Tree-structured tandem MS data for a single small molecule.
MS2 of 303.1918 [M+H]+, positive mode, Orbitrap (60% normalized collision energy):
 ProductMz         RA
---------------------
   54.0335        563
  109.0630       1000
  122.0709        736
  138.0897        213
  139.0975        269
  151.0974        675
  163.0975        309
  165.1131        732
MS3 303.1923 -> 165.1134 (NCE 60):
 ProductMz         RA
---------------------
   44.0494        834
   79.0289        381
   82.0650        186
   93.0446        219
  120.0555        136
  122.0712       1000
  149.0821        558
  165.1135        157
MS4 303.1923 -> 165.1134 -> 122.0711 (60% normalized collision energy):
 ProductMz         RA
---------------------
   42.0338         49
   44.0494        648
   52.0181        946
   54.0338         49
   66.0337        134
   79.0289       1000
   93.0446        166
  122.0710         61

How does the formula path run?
C15H23N6O+ -(C7H10N2O)-> C8H13N4+ -(C2H5N)-> C6H8N3+
formula: C15H22N6O
smiles: Cc1oncc1CN1CCN(c2ccc(N(C)C)nn2)CC1
